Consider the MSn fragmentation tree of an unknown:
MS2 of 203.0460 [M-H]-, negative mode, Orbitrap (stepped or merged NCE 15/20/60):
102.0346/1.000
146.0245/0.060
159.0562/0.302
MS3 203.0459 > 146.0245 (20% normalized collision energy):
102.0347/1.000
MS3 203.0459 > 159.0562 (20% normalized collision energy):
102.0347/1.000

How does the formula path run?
C10H7N2O3- -(C2H3NO)-> C8H4NO2-
C10H7N2O3- -(CO2)-> C9H7N2O-
Candidate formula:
C10H8N2O3
Write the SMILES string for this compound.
Cn1nc(C(=O)O)c2ccccc2c1=O
